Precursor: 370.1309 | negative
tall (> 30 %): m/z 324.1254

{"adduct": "[M+HCOO]-", "neutral_mass": "325.1327", "formula": "C20H15N5", "fragments": "324.1254 C20H14N5-", "rdbe": "16", "smiles": "c1cc(Nc2nc3ccccc3[nH]2)cc(-c2nc3ccccc3[nH]2)c1", "instrument": "Orbitrap ID-X", "collision_energy": "20% (normalized)"}
